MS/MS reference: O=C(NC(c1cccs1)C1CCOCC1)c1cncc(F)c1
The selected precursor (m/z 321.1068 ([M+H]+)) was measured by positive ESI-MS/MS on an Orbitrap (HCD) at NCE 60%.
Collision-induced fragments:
5-30%: 137.0417; 184.0755; 158.0597; 163.0573; 186.0912; 129.0695; 91.0539; 67.0539; 55.0540; 114.0346; 168.0807 | above 30% of base peak: 141.0456; 83.0488; 98.0397; 97.0103; 135.0260
